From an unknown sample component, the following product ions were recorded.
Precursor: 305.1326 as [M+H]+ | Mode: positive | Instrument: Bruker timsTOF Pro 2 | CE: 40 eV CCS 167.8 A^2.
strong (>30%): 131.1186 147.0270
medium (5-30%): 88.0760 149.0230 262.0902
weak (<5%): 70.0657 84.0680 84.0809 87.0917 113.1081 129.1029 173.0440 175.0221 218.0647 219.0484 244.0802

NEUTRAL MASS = 304.1245
PRECURSOR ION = C16H21N2O2S+
FORMULA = C16H20N2O2S
SMILES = O=C(Cc1csc2ccccc12)N1CCN(CCO)CC1
